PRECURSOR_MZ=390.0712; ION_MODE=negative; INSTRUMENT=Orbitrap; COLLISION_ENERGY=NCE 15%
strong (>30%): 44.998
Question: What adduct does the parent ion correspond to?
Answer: [M+HCOO]-
Question: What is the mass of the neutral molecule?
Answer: 345.0728
Question: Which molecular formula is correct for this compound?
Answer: C18H20BrNO
Question: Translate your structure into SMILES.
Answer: Brc1ccc(CC(=O)NC(C)c2cc(C)ccc2C)cc1
